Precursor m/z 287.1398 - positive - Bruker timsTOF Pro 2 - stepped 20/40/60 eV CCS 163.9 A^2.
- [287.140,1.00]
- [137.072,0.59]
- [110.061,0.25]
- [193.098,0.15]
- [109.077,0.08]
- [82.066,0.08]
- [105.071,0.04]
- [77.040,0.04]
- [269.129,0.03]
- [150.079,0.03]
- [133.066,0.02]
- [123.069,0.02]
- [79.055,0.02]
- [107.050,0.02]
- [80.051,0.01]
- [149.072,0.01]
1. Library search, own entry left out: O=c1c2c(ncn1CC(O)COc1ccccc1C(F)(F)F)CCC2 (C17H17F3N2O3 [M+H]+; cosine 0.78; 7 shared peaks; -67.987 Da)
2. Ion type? [M+H]+
3. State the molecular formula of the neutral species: C16H18N2O3
4. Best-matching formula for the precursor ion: C16H19N2O3+
5. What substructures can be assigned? alcohol; benzene ring; pyrimidine
6. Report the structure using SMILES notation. O=c1c2c(ncn1CC(O)COc1ccccc1)CCC2
